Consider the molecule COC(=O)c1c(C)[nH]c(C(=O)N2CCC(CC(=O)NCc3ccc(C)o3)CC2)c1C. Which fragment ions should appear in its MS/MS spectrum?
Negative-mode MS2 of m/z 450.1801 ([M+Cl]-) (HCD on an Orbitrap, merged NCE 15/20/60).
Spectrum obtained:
pico 110.061 intens. 14.6
pico 141.102 intens. 14.4
pico 152.071 intens. 13.4
pico 195.076 intens. 30.3
pico 235.144 intens. 25.9
pico 414.202 intens. 100.0
pico 450.180 intens. 49.5
